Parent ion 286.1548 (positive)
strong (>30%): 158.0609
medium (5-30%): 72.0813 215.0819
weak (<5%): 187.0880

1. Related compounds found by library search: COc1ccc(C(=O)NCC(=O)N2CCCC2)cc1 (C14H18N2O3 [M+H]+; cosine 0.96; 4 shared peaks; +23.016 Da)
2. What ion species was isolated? [M+H]+
3. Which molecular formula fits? C16H19N3O2
4. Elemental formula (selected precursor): C16H20N3O2+
5. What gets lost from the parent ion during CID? C4H9N (pyrrolidine) to 215.0819
6. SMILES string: N(CC(=O)N1CCCC1)C(=O)c1cccc2c1ccn2C
7. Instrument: Bruker timsTOF Pro 2
8. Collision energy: 20 eV
9. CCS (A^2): 168.6
